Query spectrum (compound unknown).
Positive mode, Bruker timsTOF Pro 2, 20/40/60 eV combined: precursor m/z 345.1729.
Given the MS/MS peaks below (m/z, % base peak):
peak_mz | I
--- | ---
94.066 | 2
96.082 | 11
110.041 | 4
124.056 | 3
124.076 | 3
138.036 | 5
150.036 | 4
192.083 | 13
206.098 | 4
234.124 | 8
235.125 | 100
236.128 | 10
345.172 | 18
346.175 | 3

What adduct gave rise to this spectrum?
[M+H]+
Suggest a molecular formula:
C18H21FN4O2
Proposed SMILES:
O=C(Nc1cccc(F)c1)C1CCN(Cc2noc(C3CC3)n2)CC1
